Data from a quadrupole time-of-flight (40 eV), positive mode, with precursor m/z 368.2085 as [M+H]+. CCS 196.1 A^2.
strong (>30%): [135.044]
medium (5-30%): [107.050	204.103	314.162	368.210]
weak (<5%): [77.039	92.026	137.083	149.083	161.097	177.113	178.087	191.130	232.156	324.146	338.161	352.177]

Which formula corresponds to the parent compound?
C20H25N5O2
Which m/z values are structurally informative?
135.044 = methylenedioxybenzyl or methoxybenzoyl; 77.039 = phenyl
Substructures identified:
amide, methoxy, benzene ring, piperazine, pyrimidine
Can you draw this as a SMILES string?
c1c(OC)cccc1C(=O)N1CCN(c2cc(NCC3CC3)ncn2)CC1
Which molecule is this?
N-(cyclopropylmethyl)-6-[4-(3-methoxybenzoyl)piperazin-1-yl]pyrimidin-4-amine
